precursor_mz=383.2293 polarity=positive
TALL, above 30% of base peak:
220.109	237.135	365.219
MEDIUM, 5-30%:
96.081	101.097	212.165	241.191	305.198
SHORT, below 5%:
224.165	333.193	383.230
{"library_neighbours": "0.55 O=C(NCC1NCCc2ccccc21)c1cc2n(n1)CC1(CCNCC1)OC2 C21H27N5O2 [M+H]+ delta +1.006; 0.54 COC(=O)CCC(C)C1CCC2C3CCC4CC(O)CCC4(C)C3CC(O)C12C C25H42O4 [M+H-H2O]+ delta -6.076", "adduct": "[M+H]+", "neutral_mass": "382.2216", "formula": "C18H30N4O5", "precursor_ion": "C18H31N4O5+", "fragments": "365.219 C18H29N4O4+; 305.198 C16H25N4O2+; 241.191 C13H25N2O2+; 237.135 C11H17N4O2+; 220.109 C11H14N3O2+; 212.165 C12H22NO2+; 101.097 C6H13O+; 96.081 C6H10N+", "rdbe": "6", "smiles": "COC(CC(C)C)C(=O)NCC1(O)CCN(C(=O)Cc2nonc2C)CC1", "instrument": "Bruker timsTOF Pro 2", "collision_energy": "20 eV", "ccs": "194.0"}
